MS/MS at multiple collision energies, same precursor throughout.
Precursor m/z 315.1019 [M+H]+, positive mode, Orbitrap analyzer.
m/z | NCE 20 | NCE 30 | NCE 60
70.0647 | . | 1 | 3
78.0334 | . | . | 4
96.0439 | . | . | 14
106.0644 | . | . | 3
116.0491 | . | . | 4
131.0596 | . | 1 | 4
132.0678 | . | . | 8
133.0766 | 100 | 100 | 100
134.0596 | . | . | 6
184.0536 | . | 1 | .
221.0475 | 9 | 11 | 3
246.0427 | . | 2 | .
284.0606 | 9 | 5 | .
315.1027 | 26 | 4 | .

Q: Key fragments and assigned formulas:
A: 221.0475 C11H10ClN2O+, 133.0766 C8H9N2+
Q: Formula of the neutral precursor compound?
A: C16H15ClN4O
Q: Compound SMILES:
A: CN(c1nc2ccc(Cl)cc2o1)C1CN(c2ccccn2)C1
